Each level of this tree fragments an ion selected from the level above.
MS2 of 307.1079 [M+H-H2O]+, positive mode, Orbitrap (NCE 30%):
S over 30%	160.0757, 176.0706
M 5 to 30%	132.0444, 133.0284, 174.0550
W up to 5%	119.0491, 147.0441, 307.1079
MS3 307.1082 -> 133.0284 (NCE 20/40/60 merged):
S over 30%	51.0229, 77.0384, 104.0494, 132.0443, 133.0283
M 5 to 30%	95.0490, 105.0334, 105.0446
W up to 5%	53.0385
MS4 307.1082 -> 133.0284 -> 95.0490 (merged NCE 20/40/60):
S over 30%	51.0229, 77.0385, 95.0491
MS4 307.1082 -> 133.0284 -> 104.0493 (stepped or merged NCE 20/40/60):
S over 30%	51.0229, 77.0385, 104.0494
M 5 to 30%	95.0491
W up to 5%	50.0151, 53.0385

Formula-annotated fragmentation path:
C18H15N2O3+ -(C10H10N2O)-> C8H5O2+
Formula	C18H16N2O4
Smiles	O=C1c2ccccc2C(O)N1CCN1C(=O)c2ccccc2C1O
Name	2,2'-ethane-1,2-diylbis(3-hydroxy-2,3-dihydro-1H-isoindol-1-one)
